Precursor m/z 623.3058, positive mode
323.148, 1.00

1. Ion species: [2M+Na]+
2. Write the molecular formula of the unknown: C16H20N4O2
3. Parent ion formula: C32H40N8NaO4+
4. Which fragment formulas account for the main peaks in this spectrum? 323.148 C16H20N4NaO2+
5. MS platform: Bruker timsTOF Pro 2
6. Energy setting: 40 eV
7. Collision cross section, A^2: 259.1
